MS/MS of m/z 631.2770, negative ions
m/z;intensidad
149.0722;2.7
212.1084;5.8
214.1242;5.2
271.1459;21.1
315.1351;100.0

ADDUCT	[2M-H]-
FORMULA	C17H20N2O4
FRAGMENTS	315.1351 C17H19N2O4-, 271.1459 C16H19N2O2-, 214.1242 C14H16NO-, 212.1084 C14H14NO-
GROUPS	carboxylic acid; amide; benzene ring
SMILES	O=C(O)CNC(=O)c1ccc(NC(=O)CC2=CCCCC2)cc1
INSTRUMENT	Bruker timsTOF Pro 2
COLLISION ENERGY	40 eV
CCS	253.9
